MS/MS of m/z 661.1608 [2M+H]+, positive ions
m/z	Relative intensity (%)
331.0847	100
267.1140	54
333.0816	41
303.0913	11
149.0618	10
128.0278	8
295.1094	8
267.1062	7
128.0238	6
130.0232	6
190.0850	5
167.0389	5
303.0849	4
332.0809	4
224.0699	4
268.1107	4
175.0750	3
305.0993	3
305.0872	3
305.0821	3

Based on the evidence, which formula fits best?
C17H15ClN2O3
Which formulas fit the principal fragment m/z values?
331.0847 C17H16ClN2O3+, 190.0850 C11H12NO2+, 175.0750 C11H11O2+
What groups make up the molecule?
amide, benzene ring, pyridine, aryl chloride
Proposed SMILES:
O=C(NC1CC1c1ccc2c(c1)OCCO2)c1ccncc1Cl
Instrument:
Bruker timsTOF Pro 2
Energy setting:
stepped 20/40/60 eV
Collision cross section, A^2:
239.6
